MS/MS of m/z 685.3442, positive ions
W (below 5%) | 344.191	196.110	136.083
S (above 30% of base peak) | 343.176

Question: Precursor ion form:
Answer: [2M+H]+
Question: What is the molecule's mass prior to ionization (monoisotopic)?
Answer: 342.1692
Question: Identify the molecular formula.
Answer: C18H22N4O3
Question: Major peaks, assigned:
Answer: 343.176 C18H23N4O3+
Question: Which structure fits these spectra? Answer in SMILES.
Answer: COC(=O)C1CCc2nnc(C(=O)Nc3ccc(C)c(C)c3)n2CC1
Question: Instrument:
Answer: Bruker timsTOF Pro 2
Question: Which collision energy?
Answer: 40 eV
Question: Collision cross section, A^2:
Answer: 278.6
